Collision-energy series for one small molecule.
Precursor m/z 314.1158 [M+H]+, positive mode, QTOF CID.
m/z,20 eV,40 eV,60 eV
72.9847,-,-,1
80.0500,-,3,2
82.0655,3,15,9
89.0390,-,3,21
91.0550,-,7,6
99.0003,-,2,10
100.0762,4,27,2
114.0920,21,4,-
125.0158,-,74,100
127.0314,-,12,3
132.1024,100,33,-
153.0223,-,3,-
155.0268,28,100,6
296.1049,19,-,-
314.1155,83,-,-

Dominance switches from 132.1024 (C6H14NO2+) to 125.0158 (C7H6Cl+) across the collision energy range.
- From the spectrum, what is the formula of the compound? C15H20ClNO4
- 2D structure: COc1ccc(Cl)cc1CC(=O)N1CC(OC)CC1CO
